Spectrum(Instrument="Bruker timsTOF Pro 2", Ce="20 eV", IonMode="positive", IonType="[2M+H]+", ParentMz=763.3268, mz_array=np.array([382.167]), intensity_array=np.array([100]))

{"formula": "C20H20FN5O2"}
